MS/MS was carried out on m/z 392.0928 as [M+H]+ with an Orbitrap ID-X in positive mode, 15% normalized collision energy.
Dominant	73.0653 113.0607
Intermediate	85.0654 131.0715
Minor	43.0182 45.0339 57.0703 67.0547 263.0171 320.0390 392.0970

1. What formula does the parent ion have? C16H23ClNO6S+
2. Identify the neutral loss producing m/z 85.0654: C11H14ClNO5S
3. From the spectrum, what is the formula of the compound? C16H22ClNO6S
4. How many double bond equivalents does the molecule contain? 6
5. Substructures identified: amide, methoxy, sulfonamide, benzene ring, aryl chloride
6. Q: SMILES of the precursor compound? O=S(=O)(NC(=O)C1CCCOC1)c1cc(Cl)ccc1OC(C)COC
